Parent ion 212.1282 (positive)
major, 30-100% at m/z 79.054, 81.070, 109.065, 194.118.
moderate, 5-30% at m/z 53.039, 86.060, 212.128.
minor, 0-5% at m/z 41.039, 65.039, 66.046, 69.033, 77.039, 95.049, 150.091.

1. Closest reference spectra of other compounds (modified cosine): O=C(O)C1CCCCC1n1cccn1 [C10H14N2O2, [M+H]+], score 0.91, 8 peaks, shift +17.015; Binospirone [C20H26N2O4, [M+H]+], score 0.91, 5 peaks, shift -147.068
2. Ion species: [M+H]+
3. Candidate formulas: C11H17NO3 (+0.4 ppm), C9H19F2NS (+1.4 ppm), C6H18ClN5O (+4.4 ppm)
4. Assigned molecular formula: C11H17NO3
5. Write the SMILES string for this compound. O=C(O)C1CCCCC1N1CCCC1=O
6. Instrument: Orbitrap ID-X, MSn scans merged into one pseudo-MS2
7. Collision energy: NCE 15/20/40/60 merged
